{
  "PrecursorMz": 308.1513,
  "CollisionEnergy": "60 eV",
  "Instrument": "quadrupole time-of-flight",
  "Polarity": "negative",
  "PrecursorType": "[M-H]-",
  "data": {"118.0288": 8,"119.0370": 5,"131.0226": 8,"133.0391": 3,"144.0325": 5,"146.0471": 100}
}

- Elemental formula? C17H19N5O
- Major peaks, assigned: 146.0471 C6H4N5-, 144.0325 C6H2N5-, 119.0370 C5H3N4-
- Structure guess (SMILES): c1(C)ccccc1CCc1nc(-c2cnc(NCC)cn2)no1
